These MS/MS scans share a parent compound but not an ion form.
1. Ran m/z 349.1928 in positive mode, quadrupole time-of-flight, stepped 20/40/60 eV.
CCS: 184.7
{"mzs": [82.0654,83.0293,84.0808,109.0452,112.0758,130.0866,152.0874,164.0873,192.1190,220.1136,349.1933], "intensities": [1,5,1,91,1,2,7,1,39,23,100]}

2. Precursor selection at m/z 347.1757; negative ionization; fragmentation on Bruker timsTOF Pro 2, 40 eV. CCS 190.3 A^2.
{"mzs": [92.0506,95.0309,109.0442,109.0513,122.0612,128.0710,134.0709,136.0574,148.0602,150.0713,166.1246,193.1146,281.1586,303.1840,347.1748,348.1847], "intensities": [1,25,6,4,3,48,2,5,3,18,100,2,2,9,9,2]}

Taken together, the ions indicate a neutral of 348.1855 from 349.1928 as [M+H]+, 348.1830 from 347.1757 as [M-H]-.
- Molecular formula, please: C19H25FN2O3
- Peak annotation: from the [M-H]- precursor, 303.1840 C18H24FN2O-, 150.0713 C9H9FN-, 128.0710 C6H10NO2-, 109.0442 C7H6F-, 95.0309 C6H4F-
- Compound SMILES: O=C(O)C1CCN(C(=O)C2CCCN(Cc3cccc(F)c3)C2)CC1
